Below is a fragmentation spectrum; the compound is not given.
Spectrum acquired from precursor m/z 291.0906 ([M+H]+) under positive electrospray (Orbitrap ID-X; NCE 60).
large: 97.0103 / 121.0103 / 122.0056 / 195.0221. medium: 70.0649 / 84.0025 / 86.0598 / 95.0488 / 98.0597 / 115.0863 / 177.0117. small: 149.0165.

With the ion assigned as [M+H]+, the free molecule has mass 291.0906 - 1.0073 = 290.0833.
With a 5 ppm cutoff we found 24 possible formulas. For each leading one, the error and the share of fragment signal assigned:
C12H16ClFN2O3 -0.1 ppm, 45%
C13H14N4O2S -1.5 ppm, 100%
C8H15ClN8S +1.5 ppm, 59%
C7H13F3N4O5 -1.7 ppm, 46%
C8H17F2N2O5P -3.4 ppm, 46%
Assigning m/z 98.0597 as C5H8NO+ works for C13H14N4O2S; the same peak has no subformula in C8H15ClN8S.
Of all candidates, C13H14N4O2S explains the product ions best (-1.5 ppm, RDBE 9).
Diagnostic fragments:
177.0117 C8H5N2OS+, loss of C5H10N2O
149.0165 C7H5N2S+, loss of C6H10N2O2
115.0863 C5H11N2O+, loss of C8H4N2OS
98.0597 C5H8NO+, loss of C8H7N3OS
86.0598 C4H8NO+, loss of C9H7N3OS
84.0025 C4H4S+, loss of C9H11N4O2
70.0649 C4H8N+, loss of C9H7N3O2S; pyrrolinium (proline/pyrrolidine immonium)
Pieces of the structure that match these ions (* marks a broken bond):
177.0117 *C(=O)c1cc(-c2cccs2)[nH]n1
149.0165 *c1cc(-c2cccs2)[nH]n1
115.0863 *N1CCC(C(N)=O)C1
84.0025 *c1cccs1
Matched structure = 1-[3-(thiophen-2-yl)-1H-pyrazole-5-carbonyl]pyrrolidine-3-carboxamide, C13H14N4O2S, c1c(C(=O)N2CCC(C(N)=O)C2)n[nH]c1-c1cccs1
